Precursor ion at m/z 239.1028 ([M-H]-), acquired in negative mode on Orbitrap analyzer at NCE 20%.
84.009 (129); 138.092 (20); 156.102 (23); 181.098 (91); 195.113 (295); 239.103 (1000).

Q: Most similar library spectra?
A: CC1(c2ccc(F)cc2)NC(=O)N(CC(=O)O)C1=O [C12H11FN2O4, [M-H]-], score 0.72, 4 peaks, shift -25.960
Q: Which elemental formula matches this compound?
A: C11H16N2O4
Q: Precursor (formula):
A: C11H15N2O4-
Q: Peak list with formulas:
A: 195.113 C10H15N2O2-, 181.098 C9H13N2O2-, 84.009 C3H2NO2-
Q: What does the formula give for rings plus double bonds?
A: 5
Q: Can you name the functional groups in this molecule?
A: carboxylic acid; imide; urea
Q: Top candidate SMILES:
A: CN1C(=O)N(CC(=O)O)C(=O)C12CCCCC2
